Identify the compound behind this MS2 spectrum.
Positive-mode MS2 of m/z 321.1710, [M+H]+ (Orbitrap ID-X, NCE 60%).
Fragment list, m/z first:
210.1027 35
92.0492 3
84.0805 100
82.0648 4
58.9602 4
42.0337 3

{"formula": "C19H20N4O", "smiles": "c12ccccc1[nH]c(-c1ccc(NC(=O)C3CCCN3C)cc1)n2"}
